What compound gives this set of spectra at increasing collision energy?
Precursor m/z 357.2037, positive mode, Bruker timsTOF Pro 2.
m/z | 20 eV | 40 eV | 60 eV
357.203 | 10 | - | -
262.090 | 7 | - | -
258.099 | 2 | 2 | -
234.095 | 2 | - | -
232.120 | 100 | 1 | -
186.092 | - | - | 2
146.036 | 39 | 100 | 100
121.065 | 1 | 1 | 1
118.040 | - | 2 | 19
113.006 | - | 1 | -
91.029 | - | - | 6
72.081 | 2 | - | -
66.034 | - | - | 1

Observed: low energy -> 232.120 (C11H14N5O+) base peak; high energy -> 146.036 (C7H4N3O+) base peak.
Which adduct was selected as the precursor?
[M+H]+
Formula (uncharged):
C18H24N6O2
Molecular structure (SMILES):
O=C(NC1CCCCC1)N1CCN(C(=O)c2cnn3cccnc23)CC1
